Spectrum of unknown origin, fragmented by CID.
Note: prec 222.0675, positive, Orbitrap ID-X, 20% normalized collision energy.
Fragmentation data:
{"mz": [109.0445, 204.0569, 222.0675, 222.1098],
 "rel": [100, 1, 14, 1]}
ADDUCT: [M+H]+
FRAGMENTS: 109.0445 C7H6F+
FORMULA: C10H8FN3O2
SMILES: O=C(O)c1cn(Cc2cccc(F)c2)nn1
NAME: 1-(3-fluorobenzyl)-1H-1,2,3-triazole-4-carboxylic acid
